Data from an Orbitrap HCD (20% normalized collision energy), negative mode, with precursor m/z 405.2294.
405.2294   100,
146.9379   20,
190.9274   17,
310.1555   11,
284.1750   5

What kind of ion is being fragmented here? [M-H]-
Mass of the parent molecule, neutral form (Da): 406.2369
Q: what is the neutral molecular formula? C24H30N4O2
Which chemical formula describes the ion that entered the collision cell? C24H29N4O2-
Peak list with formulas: 310.1555 C18H20N3O2-, 284.1750 C17H22N3O-
Name: 1-(3,5-DIMETHYL-1H-PYRROLE-2-CARBONYL)-N-[2-(5-METHYL-1H-INDOL-3-YL)ETHYL]PIPERIDINE-3-CARBOXAMIDE
Inferred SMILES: Cc1ccc2[nH]cc(CCNC(=O)C3CCCN(C(=O)c4[nH]c(C)cc4C)C3)c2c1
